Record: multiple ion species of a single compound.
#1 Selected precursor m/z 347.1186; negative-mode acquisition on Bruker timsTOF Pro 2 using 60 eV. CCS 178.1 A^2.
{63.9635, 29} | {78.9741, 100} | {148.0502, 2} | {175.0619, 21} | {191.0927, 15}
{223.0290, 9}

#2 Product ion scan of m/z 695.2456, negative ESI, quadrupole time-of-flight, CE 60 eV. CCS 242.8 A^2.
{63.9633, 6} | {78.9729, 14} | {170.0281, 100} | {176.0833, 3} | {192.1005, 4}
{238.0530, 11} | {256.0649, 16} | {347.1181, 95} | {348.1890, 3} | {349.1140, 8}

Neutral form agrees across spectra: 348.1259 from 347.1186 as [M-H]-, 348.1264 from 695.2456 as [2M-H]-.
Assigned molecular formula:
C16H20N4O3S
Annotate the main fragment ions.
from the [M-H]- precursor, 223.0290 C8H7N4O2S-, 191.0927 C9H11N4O-, 175.0619 C8H7N4O-, 78.9741 HNO2S-, 63.9635 O2S-
Structure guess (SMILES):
CN1C(=O)CC(NS(=O)(=O)Cc2ccccc2)C1c1ccnn1C
What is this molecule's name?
N-[(2R,3R)-1-methyl-2-(1-methyl-1H-pyrazol-5-yl)-5-oxopyrrolidin-3-yl]-1-phenylmethanesulfonamide
